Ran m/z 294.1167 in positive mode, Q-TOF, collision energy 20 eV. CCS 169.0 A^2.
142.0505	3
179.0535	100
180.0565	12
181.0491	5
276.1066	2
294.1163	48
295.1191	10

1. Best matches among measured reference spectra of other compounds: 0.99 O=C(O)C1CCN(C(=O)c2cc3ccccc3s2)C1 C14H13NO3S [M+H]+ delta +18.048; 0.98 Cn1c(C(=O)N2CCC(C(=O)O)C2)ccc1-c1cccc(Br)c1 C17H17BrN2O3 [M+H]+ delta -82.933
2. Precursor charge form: [M+H]+
3. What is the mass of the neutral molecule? 293.1086
4. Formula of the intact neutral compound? C15H19NO3S
5. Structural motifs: carboxylic acid; amide; pyrrolidine; thiophene
6. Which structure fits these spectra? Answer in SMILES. CC1CCc2sc(C(=O)N3CCC(C(=O)O)C3)cc2C1
